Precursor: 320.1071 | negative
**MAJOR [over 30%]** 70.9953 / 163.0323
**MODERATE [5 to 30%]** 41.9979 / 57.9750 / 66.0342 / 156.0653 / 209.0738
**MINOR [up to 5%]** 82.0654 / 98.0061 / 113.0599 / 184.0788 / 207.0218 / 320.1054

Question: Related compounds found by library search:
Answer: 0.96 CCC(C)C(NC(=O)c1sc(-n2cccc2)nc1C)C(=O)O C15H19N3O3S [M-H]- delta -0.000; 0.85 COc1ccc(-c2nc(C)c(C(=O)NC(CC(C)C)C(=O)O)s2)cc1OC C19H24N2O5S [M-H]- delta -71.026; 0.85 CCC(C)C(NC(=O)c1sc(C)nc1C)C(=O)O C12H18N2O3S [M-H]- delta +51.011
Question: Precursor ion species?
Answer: [M-H]-
Question: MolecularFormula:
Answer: C15H19N3O3S
Question: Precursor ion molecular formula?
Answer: C15H18N3O3S-
Question: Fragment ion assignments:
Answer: 41.9979 CNO-
Question: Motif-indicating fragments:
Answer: 41.9979 = cyanate
Question: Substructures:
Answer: carboxylic acid; amide; thiazole
Question: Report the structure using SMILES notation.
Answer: Cc1nc(-n2cccc2)sc1C(=O)NC(CC(C)C)C(=O)O
Question: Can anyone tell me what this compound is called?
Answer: EiM08-09945
Question: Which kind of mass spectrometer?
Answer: Orbitrap ID-X
Question: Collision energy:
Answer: NCE 30%
